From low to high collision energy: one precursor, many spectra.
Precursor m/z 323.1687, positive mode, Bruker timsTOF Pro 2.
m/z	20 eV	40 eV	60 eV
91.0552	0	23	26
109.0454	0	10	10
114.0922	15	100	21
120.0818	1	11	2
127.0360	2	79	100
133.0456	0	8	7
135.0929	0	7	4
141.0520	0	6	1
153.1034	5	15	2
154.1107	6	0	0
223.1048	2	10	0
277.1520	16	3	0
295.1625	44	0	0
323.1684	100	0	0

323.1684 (C16H21F2N4O+) rules the low-energy spectrum, and 127.0360 (C7H5F2+) rules the high-energy one.
Question: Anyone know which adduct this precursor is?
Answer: [M+H]+
Question: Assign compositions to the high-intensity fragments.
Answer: 127.0360 C7H5F2+, 114.0922 C6H12NO+
Question: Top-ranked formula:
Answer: C16H20F2N4O
Question: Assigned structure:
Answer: OC1CCN(Cc2cn(CC(F)(F)c3ccccc3)nn2)CC1
Question: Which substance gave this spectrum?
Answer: 1-{[1-(2,2-difluoro-2-phenylethyl)-1H-1,2,3-triazol-4-yl]methyl}piperidin-4-ol
